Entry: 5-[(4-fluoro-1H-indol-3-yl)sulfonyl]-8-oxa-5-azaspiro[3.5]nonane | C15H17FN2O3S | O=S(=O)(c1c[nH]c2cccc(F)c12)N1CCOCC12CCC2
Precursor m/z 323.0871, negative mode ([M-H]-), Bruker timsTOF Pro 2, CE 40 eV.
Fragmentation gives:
peak_mz|abundance|annotation
323.0867|3|C15H16FN2O3S-
196.9953|24|C8H4FNO2S-
149.0282|28|
133.0337|100|
113.0265|5|
